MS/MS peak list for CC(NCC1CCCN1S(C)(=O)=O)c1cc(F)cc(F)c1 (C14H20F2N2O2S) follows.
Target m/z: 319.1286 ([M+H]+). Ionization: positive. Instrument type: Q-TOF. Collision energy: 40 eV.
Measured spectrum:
Major (30-100%):
141.0519	84.0811	162.0592	121.0456
Moderate (5-30%):
101.0393	108.0123	83.0733
Minor (0-5%):
164.0549	179.0853	129.0452	75.0234	82.0653
CCS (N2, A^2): 168.7
